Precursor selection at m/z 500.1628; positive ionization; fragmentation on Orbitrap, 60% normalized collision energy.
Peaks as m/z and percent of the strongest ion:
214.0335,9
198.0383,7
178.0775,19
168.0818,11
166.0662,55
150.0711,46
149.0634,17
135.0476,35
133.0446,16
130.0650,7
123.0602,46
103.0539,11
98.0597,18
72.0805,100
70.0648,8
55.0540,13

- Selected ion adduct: [M+H]+
- What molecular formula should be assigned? C23H25F4N3O3S
- What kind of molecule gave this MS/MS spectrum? Organic acids and derivatives > Carboxylic acids and derivatives > Amino acids, peptides, and analogues
- Assigned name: PFI-2
- Enter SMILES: O=C(C(Cc1cccc(C(F)(F)F)c1)NS(=O)(=O)c1cc(F)c2c(c1)CCNC2)N1CCCC1
